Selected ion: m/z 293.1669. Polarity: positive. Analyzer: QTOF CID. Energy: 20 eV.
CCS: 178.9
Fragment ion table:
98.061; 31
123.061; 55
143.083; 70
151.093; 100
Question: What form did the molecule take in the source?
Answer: [M+H]+
Question: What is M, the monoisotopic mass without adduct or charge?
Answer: 292.1587
Question: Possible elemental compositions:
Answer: C17H25O2P (+1.4 ppm), C16H21FN2O2 (+3.1 ppm), C11H22ClFN6 (+6.1 ppm), C9H18F2N8O (+8.4 ppm); 15 CHNOPSFCl formulas within 10 ppm
Question: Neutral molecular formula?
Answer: C16H21FN2O2
Question: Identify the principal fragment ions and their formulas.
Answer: 151.093 C10H12F+; 143.083 C6H11N2O2+; 123.061 C8H8F+; 98.061 C5H8NO+
Question: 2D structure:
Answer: CCC(NC(=O)C1CCCC(=O)N1)c1ccc(C)c(F)c1
Question: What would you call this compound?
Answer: (2R)-N-[(1R)-1-(3-fluoro-4-methylphenyl)propyl]-6-oxopiperidine-2-carboxamide
